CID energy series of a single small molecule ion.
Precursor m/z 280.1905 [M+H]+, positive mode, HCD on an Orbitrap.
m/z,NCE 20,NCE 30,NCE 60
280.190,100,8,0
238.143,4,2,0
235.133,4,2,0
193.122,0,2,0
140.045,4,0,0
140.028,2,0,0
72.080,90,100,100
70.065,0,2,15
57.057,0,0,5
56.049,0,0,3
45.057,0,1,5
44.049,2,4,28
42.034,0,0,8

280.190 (C16H26NO3+) is most intense at low collision energy but is overtaken by 72.080 (C4H10N+) at high collision energy.
{"formula": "C16H25NO3", "class": "Prenol lipids / Monoterpenoids", "smiles": "CC(=O)Oc1cc(C(C)C)c(OCCN(C)C)cc1C", "name": "Moxisylyte"}
